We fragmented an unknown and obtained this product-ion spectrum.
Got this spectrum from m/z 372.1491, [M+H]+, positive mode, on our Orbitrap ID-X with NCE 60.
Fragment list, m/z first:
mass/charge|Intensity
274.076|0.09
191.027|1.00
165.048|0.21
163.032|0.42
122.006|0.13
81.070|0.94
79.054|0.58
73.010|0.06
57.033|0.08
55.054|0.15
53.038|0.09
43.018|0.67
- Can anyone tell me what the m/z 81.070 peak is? C6H9+
- Empirical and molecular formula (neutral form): C18H21N5O2S
- SMILES: Cc1nc(-n2cccc2)sc1C(=O)Nc1cnn(CC2CCCCO2)c1
